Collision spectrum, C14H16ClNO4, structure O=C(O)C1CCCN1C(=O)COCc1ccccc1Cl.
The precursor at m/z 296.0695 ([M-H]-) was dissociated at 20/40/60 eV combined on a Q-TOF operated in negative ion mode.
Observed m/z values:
98.0598 2 C5H8NO-
112.0399 3 C5H6NO2-
112.0764 40 C6H10NO-
114.0557 81 C5H8NO2-
125.0159 21 C7H6Cl-
126.0555 2 C6H8NO2-
153.0112 3 C8H6ClO-
154.0501 4 C7H8NO3-
170.0459 9 C7H8NO4-
171.0526 7 C7H9NO4-
181.0061 3 C9H6ClO2-
296.0693 100 C14H15ClNO4-
CCS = 169.1
